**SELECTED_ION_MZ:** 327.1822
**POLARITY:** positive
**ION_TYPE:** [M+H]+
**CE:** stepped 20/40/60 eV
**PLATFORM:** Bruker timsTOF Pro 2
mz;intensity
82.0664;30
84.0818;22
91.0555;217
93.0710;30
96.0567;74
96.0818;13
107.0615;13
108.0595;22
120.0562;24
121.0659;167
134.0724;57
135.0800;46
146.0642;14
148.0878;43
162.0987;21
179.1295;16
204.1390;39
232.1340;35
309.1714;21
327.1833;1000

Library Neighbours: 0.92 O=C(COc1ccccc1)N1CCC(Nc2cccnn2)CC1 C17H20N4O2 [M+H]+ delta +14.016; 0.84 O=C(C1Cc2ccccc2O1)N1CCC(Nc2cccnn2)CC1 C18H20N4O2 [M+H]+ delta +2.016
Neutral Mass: 326.1743
Formula: C18H22N4O2
Fragments: 121.0659 C8H9O+, 96.0567 C4H6N3+, 91.0555 C7H7+
Diagnostic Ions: 84.0818 = tetrahydropyridinium (piperidine type)
Rdbe: 10
Smiles: C1CC(Nc2cccnn2)CCN1C(=O)COc1ccccc1C
Name: 2-(2-methylphenoxy)-1-{4-[(pyridazin-3-yl)amino]piperidin-1-yl}ethan-1-one
